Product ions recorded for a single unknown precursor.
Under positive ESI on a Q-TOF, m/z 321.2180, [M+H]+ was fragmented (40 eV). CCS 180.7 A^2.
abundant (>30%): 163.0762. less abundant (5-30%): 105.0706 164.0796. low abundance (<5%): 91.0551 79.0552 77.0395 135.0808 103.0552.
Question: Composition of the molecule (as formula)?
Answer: C18H28N2O3
Question: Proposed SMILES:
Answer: COc1c(C)cc(C(=O)N2CCCN(C(C)CO)CC2)cc1C
